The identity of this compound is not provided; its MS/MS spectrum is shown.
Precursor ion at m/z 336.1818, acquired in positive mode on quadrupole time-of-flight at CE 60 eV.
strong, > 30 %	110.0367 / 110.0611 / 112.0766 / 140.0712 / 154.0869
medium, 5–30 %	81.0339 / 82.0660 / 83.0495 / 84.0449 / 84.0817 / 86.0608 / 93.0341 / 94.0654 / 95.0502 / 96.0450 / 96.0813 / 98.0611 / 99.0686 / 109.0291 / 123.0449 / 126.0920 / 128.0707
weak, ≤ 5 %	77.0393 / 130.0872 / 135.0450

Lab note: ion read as [M+H]+, so M = 336.1818 - 1.0073 = 335.1745 Da.
Considering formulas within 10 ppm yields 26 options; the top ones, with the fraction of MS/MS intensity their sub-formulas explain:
C11H25N7O3S +1.7 ppm, 99%
C16H22FN5O2 -3.7 ppm, 100%
C18H25NO5 +3.7 ppm, 100%
C17H26N3O2P -5.2 ppm, 100%
C12H26N5O4P +6.8 ppm, 99%
Rather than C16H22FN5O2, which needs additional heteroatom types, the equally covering C18H25NO5 is selected (+3.7 ppm, RDBE 7).
MS2 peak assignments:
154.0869 C8H12NO2+, loss of C10H14O3
140.0712 C7H10NO2+, loss of C11H16O3
112.0766 C6H10NO+, loss of C12H16O4
110.0611 C6H8NO+, loss of C12H18O4
110.0367 C6H6O2+, loss of C12H20NO3
98.0611 C5H8NO+, loss of C13H18O4
82.0660 C5H8N+, loss of C13H18O5
The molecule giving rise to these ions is O=C(COc1ccc(OCCC)cc1)N1CCOCC12CCOC2 (C18H25NO5).
